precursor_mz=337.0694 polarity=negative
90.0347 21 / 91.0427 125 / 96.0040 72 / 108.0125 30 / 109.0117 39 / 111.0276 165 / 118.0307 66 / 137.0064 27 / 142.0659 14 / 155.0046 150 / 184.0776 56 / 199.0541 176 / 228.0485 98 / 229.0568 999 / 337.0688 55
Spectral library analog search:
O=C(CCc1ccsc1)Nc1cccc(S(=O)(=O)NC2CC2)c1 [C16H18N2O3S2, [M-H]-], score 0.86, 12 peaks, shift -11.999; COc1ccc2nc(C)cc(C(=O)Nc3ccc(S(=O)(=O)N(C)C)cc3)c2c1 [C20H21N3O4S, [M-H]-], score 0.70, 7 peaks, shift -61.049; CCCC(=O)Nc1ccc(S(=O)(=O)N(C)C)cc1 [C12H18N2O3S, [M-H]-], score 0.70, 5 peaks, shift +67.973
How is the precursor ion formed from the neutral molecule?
[M-H]-
How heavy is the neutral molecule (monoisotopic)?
338.0759
Possible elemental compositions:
C10H21F2O6PS (+0.7 ppm), C15H18N2O3S2 (+2.3 ppm), C12H14ClF3N4O2 (+2.8 ppm), C10H18F4N2O2S2 (+6.2 ppm), C12H14N6O4S (-9.0 ppm); 108 CHNOPSFCl formulas within 10 ppm
Composition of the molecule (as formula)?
C15H18N2O3S2
What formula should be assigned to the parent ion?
C15H17N2O3S2-
Fragment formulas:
229.0568 C13H11NOS-, 228.0485 C13H10NOS-, 199.0541 C8H11N2O2S-, 155.0046 C6H5NO2S-, 118.0307 C7H4NO-, 111.0276 C6H7S-, 96.0040 C5H4S-, 91.0427 C6H5N-
Which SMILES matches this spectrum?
s1ccc(CCC(=O)Nc2cccc(S(=O)(=O)N(C)C)c2)c1
Proposed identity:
N-[3-(dimethylsulfamoyl)phenyl]-3-(thiophen-3-yl)propanamide
Instrument:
Bruker timsTOF Pro 2
Collision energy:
40 eV
CCS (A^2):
181.2
